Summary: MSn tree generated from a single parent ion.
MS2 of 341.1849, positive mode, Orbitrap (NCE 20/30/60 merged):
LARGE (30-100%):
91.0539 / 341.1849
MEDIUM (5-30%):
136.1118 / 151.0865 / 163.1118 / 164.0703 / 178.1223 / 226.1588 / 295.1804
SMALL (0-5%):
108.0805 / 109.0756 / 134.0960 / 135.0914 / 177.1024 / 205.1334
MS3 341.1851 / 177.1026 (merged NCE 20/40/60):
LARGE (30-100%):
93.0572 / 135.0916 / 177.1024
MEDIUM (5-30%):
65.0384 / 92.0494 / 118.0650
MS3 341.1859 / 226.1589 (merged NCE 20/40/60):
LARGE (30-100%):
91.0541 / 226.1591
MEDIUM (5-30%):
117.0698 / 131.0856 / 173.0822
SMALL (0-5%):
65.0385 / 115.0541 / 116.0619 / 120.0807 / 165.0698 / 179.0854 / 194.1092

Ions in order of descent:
C20H25N2O3+, minus C10H12O2 gives C10H13N2O+
adduct: [M+H]+
formula: C20H24N2O3
smiles: CCc1cccc(C)c1NC(=O)CC(NCc1ccccc1)C(=O)O
